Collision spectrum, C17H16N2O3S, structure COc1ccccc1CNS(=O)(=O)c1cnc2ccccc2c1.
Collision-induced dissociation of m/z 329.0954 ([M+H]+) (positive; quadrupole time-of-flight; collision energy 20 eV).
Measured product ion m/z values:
121.066|9 [C8H9O+] / 130.066|4 [C9H8N+] / 136.076|100 [C8H10NO+] / 146.061|2 / 194.027|9 [C9H8NO2S+] / 329.096|69 [C17H17N2O3S+]
